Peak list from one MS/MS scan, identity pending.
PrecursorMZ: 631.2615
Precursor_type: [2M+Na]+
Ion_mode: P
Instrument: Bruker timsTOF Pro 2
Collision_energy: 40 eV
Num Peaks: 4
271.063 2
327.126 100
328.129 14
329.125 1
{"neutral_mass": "304.1358", "precursor_ion": "C30H40N8NaO2S2+", "fragments": "327.126 C15H20N4NaOS+", "formula": "C15H20N4OS", "rdbe": "8", "groups": "amide; pyrazole; thiazole", "smiles": "CN(C(=O)c1cc(C2CC2)n(C(C)(C)C)n1)c1nccs1"}
